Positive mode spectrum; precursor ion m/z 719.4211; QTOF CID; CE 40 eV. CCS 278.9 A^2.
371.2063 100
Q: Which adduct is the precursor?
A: [2M+Na]+
Q: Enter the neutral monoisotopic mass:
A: 348.2161
Q: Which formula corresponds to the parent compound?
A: C18H28N4O3
Q: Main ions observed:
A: 371.2063 C18H28N4NaO3+
Q: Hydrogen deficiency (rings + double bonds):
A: 7
